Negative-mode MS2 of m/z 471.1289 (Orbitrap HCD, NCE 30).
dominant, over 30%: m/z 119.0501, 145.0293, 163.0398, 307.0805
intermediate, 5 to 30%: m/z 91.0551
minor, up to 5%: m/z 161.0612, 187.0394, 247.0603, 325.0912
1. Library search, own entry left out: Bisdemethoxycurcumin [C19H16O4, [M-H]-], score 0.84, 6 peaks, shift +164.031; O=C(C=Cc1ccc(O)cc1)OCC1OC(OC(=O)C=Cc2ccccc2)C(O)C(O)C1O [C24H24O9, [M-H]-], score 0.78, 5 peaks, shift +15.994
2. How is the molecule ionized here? [M-H]-
3. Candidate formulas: C20H28F4O4S2 (-0.7 ppm), C14H29F4N4O3PS2 (+1.5 ppm), C24H24O10 (-1.6 ppm), C25H28O5S2 (-3.5 ppm), C20H25F5O5S (+4.0 ppm); 192 CHNOPSFCl formulas within 5 ppm
4. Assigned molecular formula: C24H24O10
5. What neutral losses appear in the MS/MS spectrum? C9H6O2 (a coumaroyl unit) to 325.0912
6. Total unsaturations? 13
7. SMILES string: O=C(C=Cc1ccc(O)cc1)OCC1OC(OC(=Cc2ccccc2)C(=O)O)C(O)C(O)C1O
